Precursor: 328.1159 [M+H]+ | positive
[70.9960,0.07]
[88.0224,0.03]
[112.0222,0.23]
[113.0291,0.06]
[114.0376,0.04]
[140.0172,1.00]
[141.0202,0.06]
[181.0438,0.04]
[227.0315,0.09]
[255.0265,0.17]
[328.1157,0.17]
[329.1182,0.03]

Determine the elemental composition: C14H21N3O2S2. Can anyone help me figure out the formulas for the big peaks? 255.0265 C10H11N2O2S2+, 227.0315 C9H11N2OS2+, 181.0438 C8H9N2OS+, 140.0172 C6H6NOS+, 114.0376 C5H8NS+, 112.0222 C5H6NS+, 88.0224 C3H6NS+, 70.9960 C3H3S+. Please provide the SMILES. C1SCC(C(=O)NC(C)(C)C)N1C(=O)c1sc(C)nc1C. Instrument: Bruker timsTOF Pro 2. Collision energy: 20/40/60 eV combined. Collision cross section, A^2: 177.8.
